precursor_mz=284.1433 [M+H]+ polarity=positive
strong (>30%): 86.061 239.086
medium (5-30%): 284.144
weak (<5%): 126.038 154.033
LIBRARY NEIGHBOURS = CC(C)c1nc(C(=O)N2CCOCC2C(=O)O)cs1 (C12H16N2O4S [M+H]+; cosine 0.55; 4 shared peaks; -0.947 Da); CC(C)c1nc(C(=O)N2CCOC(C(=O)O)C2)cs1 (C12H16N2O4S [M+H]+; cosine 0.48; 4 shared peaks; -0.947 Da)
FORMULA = C13H21N3O2S
NEUTRAL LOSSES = C2H7N (dimethylamine or ethylamine) to 239.086
NAME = N-[2-(dimethylamino)-2-(thiophen-2-yl)ethyl]-4-hydroxypyrrolidine-2-carboxamide
SMILES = CN(C)C(CNC(=O)C1CC(O)CN1)c1cccs1
INSTRUMENT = Bruker timsTOF Pro 2
COLLISION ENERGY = 20 eV
CCS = 162.2
